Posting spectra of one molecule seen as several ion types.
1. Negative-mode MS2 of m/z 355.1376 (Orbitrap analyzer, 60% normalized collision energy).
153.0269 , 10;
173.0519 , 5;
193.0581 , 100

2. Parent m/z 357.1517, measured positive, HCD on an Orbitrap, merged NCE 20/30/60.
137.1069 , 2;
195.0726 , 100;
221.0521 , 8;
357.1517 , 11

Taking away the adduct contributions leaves 356.1449 from 355.1376 as [M-H]-, 356.1444 from 357.1517 as [M+H]+.
Question: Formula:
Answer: C19H18F2N4O
Question: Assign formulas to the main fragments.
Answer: from the [M+H]+ precursor, 221.0521 C11H7F2N2O+, 195.0726 C10H9F2N2+
Question: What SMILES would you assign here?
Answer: n1c(C)cc(NC(=O)Nc2ccc(N(C)C)cc2)c2cc(F)cc(F)c12
